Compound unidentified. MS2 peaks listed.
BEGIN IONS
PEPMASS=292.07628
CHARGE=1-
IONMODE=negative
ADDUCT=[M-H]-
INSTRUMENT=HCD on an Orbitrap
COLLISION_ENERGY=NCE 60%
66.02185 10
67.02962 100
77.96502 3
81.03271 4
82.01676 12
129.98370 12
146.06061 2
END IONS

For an [M-H]- ion, the uncharged species has mass 292.07628 + 1.0073 = 293.0836 Da.
Got 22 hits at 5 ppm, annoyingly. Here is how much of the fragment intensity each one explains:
C13H15N3O3S +0.5 ppm, 100%
C10H16FN3O4S -3.4 ppm, 100%
C10H13F2N3O5 +4.2 ppm, 98%
C8H15F4N3O2S +4.9 ppm, 99%
Result: C13H15N3O3S (+0.5 ppm, RDBE 8). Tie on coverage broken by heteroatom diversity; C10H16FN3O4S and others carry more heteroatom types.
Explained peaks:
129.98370 C3H2N2O2S-, loss of C10H12NO
77.96502 NO2S-, loss of C13H14N2O
67.02962 C3H3N2-, loss of C10H11NO3S
66.02185 C3H2N2-, loss of C10H12NO3S
Annotation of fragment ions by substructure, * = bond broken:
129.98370 *S(=O)(=O)c1cn[nH]c1
77.96502 *NS(*)(=O)=O
67.02962 *c1cn[nH]c1
66.02185 *c1cn[nH]c1
Spectrum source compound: COc1cccc2c1CCC2NS(=O)(=O)c1cn[nH]c1, C13H15N3O3S.
